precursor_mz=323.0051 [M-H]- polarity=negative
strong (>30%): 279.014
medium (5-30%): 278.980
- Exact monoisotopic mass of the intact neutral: 324.0120
- Which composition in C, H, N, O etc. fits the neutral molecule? C16H11Cl2FO2
- RDBE: 10
- What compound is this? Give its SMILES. c1cc(Cl)c(Cl)cc1-c1ccc(C2(C(=O)O)CC2)cc1F
- MS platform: Orbitrap ID-X
- Which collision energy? NCE 20
